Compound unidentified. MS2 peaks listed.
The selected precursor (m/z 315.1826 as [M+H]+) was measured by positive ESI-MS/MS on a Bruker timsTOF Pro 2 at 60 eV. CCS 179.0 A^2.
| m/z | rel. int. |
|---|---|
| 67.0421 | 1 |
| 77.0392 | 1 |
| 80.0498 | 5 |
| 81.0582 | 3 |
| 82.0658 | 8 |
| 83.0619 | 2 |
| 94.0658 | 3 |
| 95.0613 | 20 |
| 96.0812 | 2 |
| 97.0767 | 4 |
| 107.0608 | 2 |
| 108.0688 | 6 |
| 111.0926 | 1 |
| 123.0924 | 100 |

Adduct [M+H]+ -> M = 315.1826 - 1.0073 = 314.1753 Da
Formula: C17H22N4O2, +3.3 ppm, RDBE 9 (one of 27 candidates at 10 ppm).
Fragments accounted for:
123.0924 C7H11N2+, loss of C10H12N2O2
108.0688 C6H8N2+, loss of C11H15N2O2
97.0767 C5H9N2+, loss of C12H14N2O2
95.0613 C5H7N2+, loss of C12H16N2O2
80.0498 C5H6N+, loss of C12H17N3O2
Product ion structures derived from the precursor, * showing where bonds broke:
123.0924 *Cc1cn(C)nc1CC
108.0688 *c1cn(C)nc1CC
Annotation: CCc1nn(C)cc1CNc1nc2cc(CCOC)ccc2o1, C17H22N4O2
